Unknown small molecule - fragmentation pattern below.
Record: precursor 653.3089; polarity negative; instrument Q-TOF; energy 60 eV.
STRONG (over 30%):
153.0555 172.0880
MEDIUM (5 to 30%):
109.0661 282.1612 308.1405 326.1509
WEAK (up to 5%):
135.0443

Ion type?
[2M-H]-
Calc. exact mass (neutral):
327.1583
Formula, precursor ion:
C36H41N6O6-
Deduce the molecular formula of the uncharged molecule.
C18H21N3O3
Unsaturation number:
10
Structure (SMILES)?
O=C(CC1(C(=O)O)CCCC1)Nc1cccc(Cn2cccn2)c1
